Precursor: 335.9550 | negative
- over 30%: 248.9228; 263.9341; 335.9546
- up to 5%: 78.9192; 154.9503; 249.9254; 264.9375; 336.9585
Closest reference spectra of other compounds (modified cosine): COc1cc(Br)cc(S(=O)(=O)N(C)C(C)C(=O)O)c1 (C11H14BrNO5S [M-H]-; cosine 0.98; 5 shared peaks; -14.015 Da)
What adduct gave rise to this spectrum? [M-H]-
From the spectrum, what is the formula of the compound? C10H12BrNO5S
Write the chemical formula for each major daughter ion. 263.9341 C7H7BrNO3S-; 248.9228 C7H6BrO3S-; 154.9503 C6H4Br-
Can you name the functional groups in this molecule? carboxylic acid; methoxy; sulfonamide; benzene ring; aryl bromide
Which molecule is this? (2R)-2-(3-bromo-4-methoxybenzenesulfonamido)propanoic acid
Which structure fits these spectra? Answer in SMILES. COc1ccc(S(=O)(=O)NC(C)C(=O)O)cc1Br
Which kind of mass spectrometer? Bruker timsTOF Pro 2
Which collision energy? 20 eV
Collision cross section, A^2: 165.1
